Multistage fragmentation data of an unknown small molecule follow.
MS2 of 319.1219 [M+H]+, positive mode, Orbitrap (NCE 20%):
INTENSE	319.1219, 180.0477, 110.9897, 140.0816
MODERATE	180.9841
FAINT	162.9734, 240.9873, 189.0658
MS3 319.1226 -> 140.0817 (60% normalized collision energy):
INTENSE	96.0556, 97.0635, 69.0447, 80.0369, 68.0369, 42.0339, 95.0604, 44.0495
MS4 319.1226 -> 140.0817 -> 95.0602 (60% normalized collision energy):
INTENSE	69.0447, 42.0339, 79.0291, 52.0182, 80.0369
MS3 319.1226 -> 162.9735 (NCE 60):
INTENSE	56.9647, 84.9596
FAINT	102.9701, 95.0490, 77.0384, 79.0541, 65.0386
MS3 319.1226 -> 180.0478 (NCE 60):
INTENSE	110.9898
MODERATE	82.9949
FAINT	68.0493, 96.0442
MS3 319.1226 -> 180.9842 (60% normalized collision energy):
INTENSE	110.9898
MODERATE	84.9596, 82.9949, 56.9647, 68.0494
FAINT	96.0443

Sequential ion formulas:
C15H19N4O2S+ -(C9H9NOS)-> C6H10N3O+ -(CH3NO)-> C5H7N2+
C15H19N4O2S+ -(C6H9N3O)-> C9H10NOS+
1. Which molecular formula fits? C15H18N4O2S
2. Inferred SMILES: c1csc(C(=O)N2CCC(Oc3cncc(N(C)C)n3)C2)c1
